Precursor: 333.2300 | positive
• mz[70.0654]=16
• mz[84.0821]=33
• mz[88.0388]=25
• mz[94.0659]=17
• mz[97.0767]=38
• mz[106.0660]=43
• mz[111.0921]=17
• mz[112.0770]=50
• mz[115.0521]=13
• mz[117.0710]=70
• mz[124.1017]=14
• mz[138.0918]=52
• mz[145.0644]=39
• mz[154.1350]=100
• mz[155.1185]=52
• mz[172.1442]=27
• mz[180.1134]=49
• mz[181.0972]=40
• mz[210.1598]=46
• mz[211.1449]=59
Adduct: [M+H]+
Formula: C18H28N4O2
Fragments: 211.1449 C11H19N2O2+, 155.1185 C8H15N2O+, 154.1350 C8H16N3+, 138.0918 C8H12NO+, 117.0710 C9H9+
Smiles: CC(C(=O)N1CCCC(C(=O)NCCN)C1)C(N)c1ccccc1
Name: 1-(3-amino-2-methyl-3-phenylpropanoyl)-N-(2-aminoethyl)piperidine-3-carboxamide
Instrument: Bruker timsTOF Pro 2
Collision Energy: 40 eV
Ccs: 178.8
